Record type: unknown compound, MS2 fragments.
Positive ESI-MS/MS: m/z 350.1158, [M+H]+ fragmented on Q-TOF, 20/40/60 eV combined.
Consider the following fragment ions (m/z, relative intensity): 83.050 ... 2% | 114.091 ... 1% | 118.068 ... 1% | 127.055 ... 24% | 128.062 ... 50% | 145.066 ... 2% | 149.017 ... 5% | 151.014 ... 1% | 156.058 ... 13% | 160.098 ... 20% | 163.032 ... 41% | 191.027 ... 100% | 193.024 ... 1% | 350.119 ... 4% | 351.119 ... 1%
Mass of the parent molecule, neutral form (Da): 349.1081
PRECURSOR_FORMULA: C18H21ClNO4+
Main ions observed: 191.027 C11H8ClO+; 163.032 C10H8Cl+; 128.062 C10H8+
What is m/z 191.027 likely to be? C11H8ClO+
m/z 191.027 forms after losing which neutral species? C7H13NO3
Based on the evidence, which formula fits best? C18H20ClNO4
How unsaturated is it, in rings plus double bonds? 9
Functional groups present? carboxylic acid, amide, benzene ring, aryl chloride
Report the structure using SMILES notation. O=C(O)CN(C(=O)C1C2Cc3c(Cl)cccc3C21)C1CCOCC1
